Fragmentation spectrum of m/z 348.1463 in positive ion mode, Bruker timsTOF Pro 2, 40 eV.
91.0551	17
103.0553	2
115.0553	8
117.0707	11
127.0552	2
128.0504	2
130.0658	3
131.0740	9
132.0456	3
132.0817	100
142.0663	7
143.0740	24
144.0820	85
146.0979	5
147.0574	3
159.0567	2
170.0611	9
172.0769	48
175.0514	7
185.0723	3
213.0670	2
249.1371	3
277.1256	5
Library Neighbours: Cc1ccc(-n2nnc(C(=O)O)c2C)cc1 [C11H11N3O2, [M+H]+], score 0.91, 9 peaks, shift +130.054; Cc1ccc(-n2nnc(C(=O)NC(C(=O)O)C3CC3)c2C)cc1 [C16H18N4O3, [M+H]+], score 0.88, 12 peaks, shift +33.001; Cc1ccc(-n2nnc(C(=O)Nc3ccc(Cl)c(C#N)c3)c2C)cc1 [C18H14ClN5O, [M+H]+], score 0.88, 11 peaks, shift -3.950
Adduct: [M+H]+
Formula: C19H17N5O2
Precursor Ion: C19H18N5O2+
Diagnostic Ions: 91.0551 = benzyl/tropylium
Rdbe: 14
Groups: amide, lactam, benzene ring
Smiles: Cc1ccc(-n2nnc(C(=O)Nc3ccc4c(c3)C(=O)NC4)c2C)cc1
